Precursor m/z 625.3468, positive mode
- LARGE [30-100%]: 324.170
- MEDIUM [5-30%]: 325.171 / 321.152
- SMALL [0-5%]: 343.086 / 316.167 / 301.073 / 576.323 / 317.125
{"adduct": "[2M+Na]+", "formula": "C17H23N3O2", "rdbe": "8", "instrument": "Bruker timsTOF Pro 2", "collision_energy": "stepped 20/40/60 eV", "ccs": "232.5"}
